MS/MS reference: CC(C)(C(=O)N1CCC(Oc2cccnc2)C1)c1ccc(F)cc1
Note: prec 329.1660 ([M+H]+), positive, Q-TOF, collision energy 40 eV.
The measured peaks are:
masses = [70.0656, 96.0449, 109.0455, 110.0970, 137.0767, 234.1300];
heights = [2, 100, 30, 10, 78, 8];
